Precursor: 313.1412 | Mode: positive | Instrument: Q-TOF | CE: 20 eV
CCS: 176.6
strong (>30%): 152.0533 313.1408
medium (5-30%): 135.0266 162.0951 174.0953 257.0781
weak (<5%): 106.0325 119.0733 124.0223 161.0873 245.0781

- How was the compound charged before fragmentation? [M+H]+
- Chemical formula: C15H24N2OS2
- Rings/DBs: 5
- Annotation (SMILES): CC1(C)CCN(Cc2cnc(C3CCC3)s2)CCS1=O
